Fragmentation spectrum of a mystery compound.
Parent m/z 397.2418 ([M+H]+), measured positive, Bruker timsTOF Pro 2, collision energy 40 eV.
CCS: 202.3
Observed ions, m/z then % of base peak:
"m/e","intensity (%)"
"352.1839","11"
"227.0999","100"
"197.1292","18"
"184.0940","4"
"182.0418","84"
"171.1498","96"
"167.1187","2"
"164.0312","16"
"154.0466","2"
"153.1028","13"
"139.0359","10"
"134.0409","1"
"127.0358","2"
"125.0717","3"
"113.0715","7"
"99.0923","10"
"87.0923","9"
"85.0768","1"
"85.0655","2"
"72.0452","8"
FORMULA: C20H30F2N4O2
GROUPS: tertiary amine, urea, benzene ring, piperazine, aryl fluoride
SMILES: N1(C2CCOCC2)CCN(C(=O)NCC(c2c(F)cccc2F)N(C)C)CC1
